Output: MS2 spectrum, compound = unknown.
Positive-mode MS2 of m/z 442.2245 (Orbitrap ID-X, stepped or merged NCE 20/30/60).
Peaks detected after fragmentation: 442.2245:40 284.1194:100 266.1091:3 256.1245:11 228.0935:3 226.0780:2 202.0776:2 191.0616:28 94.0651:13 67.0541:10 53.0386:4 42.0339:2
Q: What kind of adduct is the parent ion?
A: [M+H]+
Q: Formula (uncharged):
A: C23H28FN5O3
Q: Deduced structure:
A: CCOC(=O)N1CCN(C(=O)C2CCCN(c3ccc(-c4ccc(F)cc4)nn3)C2)CC1
